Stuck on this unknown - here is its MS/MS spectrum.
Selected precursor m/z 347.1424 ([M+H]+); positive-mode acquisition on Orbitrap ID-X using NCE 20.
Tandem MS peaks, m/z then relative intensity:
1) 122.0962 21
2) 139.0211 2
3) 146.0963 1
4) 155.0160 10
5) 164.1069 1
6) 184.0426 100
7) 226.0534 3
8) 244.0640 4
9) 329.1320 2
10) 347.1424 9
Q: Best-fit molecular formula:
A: C18H22N2O3S
Q: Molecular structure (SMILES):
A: Cc1ccc(S(=O)(=O)NCCC(=O)Nc2c(C)cccc2C)cc1
